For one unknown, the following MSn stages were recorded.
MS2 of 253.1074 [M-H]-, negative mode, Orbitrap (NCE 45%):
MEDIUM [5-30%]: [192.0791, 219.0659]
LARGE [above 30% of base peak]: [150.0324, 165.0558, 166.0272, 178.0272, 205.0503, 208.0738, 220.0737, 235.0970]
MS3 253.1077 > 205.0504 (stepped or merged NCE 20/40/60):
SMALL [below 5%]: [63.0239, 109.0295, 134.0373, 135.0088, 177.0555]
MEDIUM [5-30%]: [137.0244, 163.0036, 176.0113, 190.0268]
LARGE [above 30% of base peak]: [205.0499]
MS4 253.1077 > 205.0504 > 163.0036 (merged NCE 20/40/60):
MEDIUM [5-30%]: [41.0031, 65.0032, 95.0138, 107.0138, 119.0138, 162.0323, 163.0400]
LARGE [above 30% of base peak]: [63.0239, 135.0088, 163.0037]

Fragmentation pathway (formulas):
C13H17O5- -(C2H8O)-> C11H9O4- -(C3H6)-> C8H3O4-
Q: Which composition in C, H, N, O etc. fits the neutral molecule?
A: C13H18O5
Q: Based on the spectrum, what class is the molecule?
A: Organic oxygen compounds > Organooxygen compounds > Carbonyl compounds
Q: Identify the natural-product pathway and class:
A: Polyketides; Phloroglucinols; Acyl phloroglucinols
Q: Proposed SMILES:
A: CCCC(=O)c1c(OC)cc(O)c(CCO)c1O
Q: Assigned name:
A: Phomalone
Q: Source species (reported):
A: Leptosphaeria etheridgei
